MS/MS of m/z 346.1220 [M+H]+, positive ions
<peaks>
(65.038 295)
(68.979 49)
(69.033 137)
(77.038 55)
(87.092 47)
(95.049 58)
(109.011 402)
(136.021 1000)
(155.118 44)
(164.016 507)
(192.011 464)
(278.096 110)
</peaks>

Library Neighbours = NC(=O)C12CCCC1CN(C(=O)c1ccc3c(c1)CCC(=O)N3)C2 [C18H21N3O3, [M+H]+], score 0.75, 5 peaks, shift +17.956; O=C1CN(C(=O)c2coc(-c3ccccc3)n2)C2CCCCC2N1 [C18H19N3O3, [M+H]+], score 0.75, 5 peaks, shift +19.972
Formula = C17H19N3O3S
Fragments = 278.096 C13H16N3O2S+, 192.011 C9H6NO2S+, 164.016 C8H6NOS+, 136.021 C7H6NS+, 69.033 C4H5O+
Smiles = O=C(Cn1c(=O)sc2ccccc21)N1CCN(C(=O)C2CC2)CC1
Instrument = Orbitrap ID-X, MSn scans merged into one pseudo-MS2
Collision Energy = NCE 20/30/40/60 merged
